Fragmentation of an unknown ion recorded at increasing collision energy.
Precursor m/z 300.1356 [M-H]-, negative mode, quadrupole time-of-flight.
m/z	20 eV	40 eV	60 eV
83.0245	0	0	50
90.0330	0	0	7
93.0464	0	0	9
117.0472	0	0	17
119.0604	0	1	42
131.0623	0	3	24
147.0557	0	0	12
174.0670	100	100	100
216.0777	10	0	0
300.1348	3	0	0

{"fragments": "174.0670 C9H8N3O-; 131.0623 C8H7N2-; 83.0245 C3H3N2O-", "formula": "C16H19N3O3", "smiles": "O=C(CC1(O)CCCC1)Nc1cccc(-n2cc[nH]c2=O)c1"}
